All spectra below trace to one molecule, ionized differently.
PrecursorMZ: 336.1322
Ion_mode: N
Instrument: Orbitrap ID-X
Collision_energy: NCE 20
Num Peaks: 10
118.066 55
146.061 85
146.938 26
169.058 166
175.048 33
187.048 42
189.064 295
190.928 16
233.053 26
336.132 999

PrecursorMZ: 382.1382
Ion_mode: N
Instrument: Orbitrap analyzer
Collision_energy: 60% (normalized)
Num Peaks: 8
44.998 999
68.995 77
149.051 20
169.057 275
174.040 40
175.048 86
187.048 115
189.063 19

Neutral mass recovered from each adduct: 337.1395 from 336.1322 as [M-H]-, 337.1400 from 382.1382 as [M+HCOO]-.
Question: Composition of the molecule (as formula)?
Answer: C17H18F3N3O
Question: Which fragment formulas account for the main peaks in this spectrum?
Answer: from the [M+HCOO]- precursor, 68.995 CF3-
Question: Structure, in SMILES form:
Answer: CC(NC(=O)Cn1nc(C(F)(F)F)cc1C1CC1)c1ccccc1
Question: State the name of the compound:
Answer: 2-[5-cyclopropyl-3-(trifluoromethyl)-1H-pyrazol-1-yl]-N-(1-phenylethyl)acetamide
